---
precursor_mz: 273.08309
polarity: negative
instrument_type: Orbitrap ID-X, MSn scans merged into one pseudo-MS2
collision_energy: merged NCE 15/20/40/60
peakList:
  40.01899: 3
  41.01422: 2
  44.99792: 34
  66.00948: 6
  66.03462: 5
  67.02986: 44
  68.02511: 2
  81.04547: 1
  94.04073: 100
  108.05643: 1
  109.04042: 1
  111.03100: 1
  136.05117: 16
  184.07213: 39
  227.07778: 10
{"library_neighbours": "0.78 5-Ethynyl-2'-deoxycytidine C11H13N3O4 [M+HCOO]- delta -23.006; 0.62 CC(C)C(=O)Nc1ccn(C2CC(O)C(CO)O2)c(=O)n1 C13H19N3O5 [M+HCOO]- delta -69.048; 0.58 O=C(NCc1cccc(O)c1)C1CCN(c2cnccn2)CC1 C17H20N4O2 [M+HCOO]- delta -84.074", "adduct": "[M+HCOO]-", "formula": "C8H12N4O4", "class": "Organoheterocyclic compounds > Triazines > Triazinones", "smiles": "Nc1ncn(C2CC(O)C(CO)O2)c(=O)n1", "name": "Decitabine"}
